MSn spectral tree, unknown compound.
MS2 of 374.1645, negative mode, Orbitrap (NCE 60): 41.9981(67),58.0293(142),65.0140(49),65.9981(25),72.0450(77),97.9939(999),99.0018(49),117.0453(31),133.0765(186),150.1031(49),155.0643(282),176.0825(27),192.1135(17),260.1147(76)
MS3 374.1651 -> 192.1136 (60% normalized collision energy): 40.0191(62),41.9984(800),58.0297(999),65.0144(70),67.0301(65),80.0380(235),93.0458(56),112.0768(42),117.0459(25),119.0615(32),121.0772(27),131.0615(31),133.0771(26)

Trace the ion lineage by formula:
C18H24N5O2S- -(C8H10N2OS)-> C10H14N3O-
1. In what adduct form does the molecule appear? [M-H]-
2. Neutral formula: C18H25N5O2S
3. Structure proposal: CC(=O)NCC1CCn2ncc(C(=O)Nc3ncc(C(C)(C)C)s3)c2C1
